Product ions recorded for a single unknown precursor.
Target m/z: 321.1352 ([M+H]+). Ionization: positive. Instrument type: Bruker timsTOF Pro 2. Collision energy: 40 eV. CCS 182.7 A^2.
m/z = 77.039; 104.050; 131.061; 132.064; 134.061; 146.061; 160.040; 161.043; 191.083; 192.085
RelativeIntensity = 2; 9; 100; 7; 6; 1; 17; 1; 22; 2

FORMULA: C18H16N4O2
GROUPS: amide; benzene ring; pyridine; furan; imidazole
SMILES: c1(C(=O)N(C)Cc2nc3ccccc3[nH]2)cc2nc(C)ccc2o1
